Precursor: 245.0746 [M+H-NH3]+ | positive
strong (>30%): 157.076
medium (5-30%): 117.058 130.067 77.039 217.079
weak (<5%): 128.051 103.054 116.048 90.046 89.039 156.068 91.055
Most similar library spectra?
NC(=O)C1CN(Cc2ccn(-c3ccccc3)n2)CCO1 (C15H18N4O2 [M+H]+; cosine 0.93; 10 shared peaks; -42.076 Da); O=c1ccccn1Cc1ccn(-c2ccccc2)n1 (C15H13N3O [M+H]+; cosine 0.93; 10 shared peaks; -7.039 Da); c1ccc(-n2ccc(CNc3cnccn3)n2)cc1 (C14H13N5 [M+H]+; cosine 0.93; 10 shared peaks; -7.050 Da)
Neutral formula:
C13H15N3OS
What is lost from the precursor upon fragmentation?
CO (carbon monoxide) to 217.079
Diagnostic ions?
77.039 = phenyl
IHD?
8
Putative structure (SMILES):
CC(SCc1ccn(-c2ccccc2)n1)C(N)=O
What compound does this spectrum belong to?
2-{[(1-phenyl-1H-pyrazol-3-yl)methyl]sulfanyl}propanamide
MS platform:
Bruker timsTOF Pro 2
Which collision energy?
stepped 20/40/60 eV
CCS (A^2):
148.4
